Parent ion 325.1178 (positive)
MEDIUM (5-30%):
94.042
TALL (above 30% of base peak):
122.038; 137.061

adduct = [M+H]+
candidate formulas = C13H16F4N2O3 (+2.5 ppm), C7H17F4N6O2P (+5.7 ppm), C10H21ClN6O2S (-9.3 ppm); 62 CHNOPSFCl formulas within 10 ppm
formula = C13H16F4N2O3
precursor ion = C13H17F4N2O3+
smiles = COc1cc(CNC(=O)N(C)CC(F)F)ccc1OC(F)F
name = 3-(2,2-difluoroethyl)-1-{[4-(difluoromethoxy)-3-methoxyphenyl]methyl}-3-methylurea
instrument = Bruker timsTOF Pro 2
collision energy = 60 eV
ccs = 169.6
